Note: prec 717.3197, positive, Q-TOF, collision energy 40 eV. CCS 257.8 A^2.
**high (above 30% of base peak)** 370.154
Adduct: [2M+Na]+
Neutral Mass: 347.1645
Formula: C18H22FN3O3
